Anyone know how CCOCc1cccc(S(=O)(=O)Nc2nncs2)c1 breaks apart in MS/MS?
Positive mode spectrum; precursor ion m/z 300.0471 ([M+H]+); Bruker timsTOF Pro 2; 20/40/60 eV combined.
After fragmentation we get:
major, 30-100%: 254.005 / 206.039 / 190.044 / 189.035 / 188.028 / 89.039 | moderate, 5-30%: 300.047 / 235.995 / 163.033 / 136.022 / 135.081 / 130.051 / 129.045 / 119.061 / 107.050 / 104.050 / 102.034 / 77.039 | minor, 0-5%: 92.050 / 91.055
CCS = 229.8
